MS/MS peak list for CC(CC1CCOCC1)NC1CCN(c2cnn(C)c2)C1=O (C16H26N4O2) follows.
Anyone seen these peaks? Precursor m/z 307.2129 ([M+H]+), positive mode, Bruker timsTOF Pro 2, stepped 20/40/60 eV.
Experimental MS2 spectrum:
95.061  10 "C5H7N2+" | 108.056  12 "C5H6N3+" | 109.102  7 "C8H13+" | 110.035  6 "C4H4N3O+" | 110.072  85 "C5H8N3+" | 122.070  5 "C6H8N3+" | 127.112  29 "C8H15O+" | 128.107  5 "C7H14NO+" | 136.051  8 "C6H6N3O+" | 136.087  7 "C7H10N3+" | 164.082  75 "C8H10N3O+" | 167.095  4 "C7H11N4O+" | 170.154  7 "C10H20NO+" | 171.114  6 | 181.109  100 "C8H13N4O+" | 307.213  56 "C16H27N4O2+"
